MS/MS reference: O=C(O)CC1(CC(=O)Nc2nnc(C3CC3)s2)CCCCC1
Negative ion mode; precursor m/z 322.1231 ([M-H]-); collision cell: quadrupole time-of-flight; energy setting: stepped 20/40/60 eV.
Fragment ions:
-----
72.986,10
137.097,23 = C9H13O-
140.029,100 = C5H6N3S-
179.118,12
181.087,17 = C10H13O3-
278.133,5 = C14H20N3OS-
322.123,97 = C15H20N3O3S-
-----
CCS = 269.1
